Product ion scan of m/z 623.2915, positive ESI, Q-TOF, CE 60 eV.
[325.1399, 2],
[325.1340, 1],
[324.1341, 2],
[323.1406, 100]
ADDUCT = [2M+Na]+
FORMULA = C14H24N2O3S
